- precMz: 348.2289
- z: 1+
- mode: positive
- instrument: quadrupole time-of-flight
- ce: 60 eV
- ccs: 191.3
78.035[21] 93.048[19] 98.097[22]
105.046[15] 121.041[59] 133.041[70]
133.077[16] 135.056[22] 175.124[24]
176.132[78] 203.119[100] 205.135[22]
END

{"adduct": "[M+H]+", "neutral_mass": "347.2209", "precursor_ion": "C19H30N3O3+", "fragments": "203.119 C12H15N2O+, 176.132 C11H16N2+, 133.041 C7H5N2O+", "formula": "C19H29N3O3", "rdbe": "7", "groups": "amide; methoxy; aniline nitrogen; pyridine; pyrrolidine", "smiles": "C1CCCN(c2ccc(C(=O)N3CC(OC)CC3COC)cn2)CC1"}
